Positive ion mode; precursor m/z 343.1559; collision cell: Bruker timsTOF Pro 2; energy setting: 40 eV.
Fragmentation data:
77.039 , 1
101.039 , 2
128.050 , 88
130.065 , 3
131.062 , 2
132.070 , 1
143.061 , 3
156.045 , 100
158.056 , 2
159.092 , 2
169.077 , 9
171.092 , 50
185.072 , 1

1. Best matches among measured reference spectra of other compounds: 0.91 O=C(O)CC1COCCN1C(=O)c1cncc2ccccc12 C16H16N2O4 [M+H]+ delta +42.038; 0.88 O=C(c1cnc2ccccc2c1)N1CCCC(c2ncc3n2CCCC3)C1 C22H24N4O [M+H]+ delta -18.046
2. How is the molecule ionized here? [M+H]+
3. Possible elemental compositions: C15H23ClF4N2 (+0.1 ppm), C21H18N4O (+1.6 ppm), C18H19FN4O2 (-1.7 ppm), C10H20F2N6O5 (+6.7 ppm); 55 CHNOPSFCl formulas within 10 ppm
4. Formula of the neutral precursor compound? C21H18N4O
5. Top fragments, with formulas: 171.092 C11H11N2+; 156.045 C10H6NO+; 128.050 C9H6N+
6. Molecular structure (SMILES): O=C(NCc1nc2ccccc2n1C1CC1)c1cncc2ccccc12
